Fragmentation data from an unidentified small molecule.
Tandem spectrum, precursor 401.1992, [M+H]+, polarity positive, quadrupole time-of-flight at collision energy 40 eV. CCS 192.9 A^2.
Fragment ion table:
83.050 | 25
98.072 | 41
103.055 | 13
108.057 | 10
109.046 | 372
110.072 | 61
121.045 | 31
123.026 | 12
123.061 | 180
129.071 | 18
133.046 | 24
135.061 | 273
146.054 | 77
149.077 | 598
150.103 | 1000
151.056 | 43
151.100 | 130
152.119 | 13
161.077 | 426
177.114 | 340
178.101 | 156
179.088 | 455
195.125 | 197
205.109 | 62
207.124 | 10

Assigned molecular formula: C21H25FN4O3
Substructures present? amide, lactam, benzene ring, pyrazole, aryl fluoride
Candidate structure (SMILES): Cn1ccc(N2CCCC(NC(=O)C3(c4cccc(F)c4)CCOCC3)C2=O)n1
